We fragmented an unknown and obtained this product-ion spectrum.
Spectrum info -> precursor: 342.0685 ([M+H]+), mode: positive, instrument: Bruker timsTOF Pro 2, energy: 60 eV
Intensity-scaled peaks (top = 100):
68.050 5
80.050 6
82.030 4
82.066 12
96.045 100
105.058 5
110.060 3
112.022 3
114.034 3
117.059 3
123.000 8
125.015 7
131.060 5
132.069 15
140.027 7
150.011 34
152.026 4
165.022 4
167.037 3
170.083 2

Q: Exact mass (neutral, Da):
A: 341.0601
Q: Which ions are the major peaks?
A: 132.069 C8H8N2+, 123.000 C7H4Cl+, 82.066 C5H8N+
Q: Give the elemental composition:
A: C14H16ClN3O3S
Q: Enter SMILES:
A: c1(-c2cc(Cl)ccc2C)noc(CC2CNCCS2(=O)=O)n1
